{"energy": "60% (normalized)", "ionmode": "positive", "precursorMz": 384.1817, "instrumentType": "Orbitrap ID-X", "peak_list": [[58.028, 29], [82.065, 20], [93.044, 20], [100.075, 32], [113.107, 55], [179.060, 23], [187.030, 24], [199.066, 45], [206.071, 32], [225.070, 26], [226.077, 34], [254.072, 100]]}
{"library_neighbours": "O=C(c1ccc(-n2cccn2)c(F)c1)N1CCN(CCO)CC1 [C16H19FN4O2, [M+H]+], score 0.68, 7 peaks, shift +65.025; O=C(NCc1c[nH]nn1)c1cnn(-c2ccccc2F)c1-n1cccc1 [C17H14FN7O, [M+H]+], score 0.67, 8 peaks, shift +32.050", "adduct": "[M+H]+", "neutral_mass": "383.1758", "formula": "C20H22FN5O2", "fragments": "254.072 C14H9FN3O+; 226.077 C13H9FN3+; 206.071 C13H8N3+; 187.030 C10H4FN2O+; 113.107 C6H13N2+; 100.075 C5H10NO+; 93.044 C5H5N2+; 58.028 C2H4NO+", "smiles": "CNC(=O)CCCN(C)C(=O)c1cnn(-c2ccccc2F)c1-n1cccc1"}
